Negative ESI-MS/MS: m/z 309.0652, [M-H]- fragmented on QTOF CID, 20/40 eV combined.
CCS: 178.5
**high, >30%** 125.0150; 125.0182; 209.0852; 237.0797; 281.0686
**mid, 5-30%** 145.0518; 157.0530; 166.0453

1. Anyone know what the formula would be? C14H15ClN2O4
2. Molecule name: 2-[4-(2-chloro-3-methylbenzoyl)piperazin-1-yl]-2-oxoacetic acid
3. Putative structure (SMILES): Cc1cccc(C(=O)N2CCN(C(=O)C(=O)O)CC2)c1Cl
